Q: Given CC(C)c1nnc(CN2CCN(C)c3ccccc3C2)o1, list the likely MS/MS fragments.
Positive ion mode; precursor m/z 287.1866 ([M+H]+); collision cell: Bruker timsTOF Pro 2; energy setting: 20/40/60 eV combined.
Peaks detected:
91.0546 52 C7H7+
117.0578 96 C8H7N+
118.0651 48 C8H8N+
131.0735 28 C9H9N+
132.0813 226 C9H10N+
134.0971 173 C9H12N+
144.0813 44 C10H10N+
145.0779 28 C9H9N2+
146.0968 40 C10H12N+
160.1000 31 C10H12N2+
175.1237 999 C11H15N2+
287.1873 57 C16H23N4O+
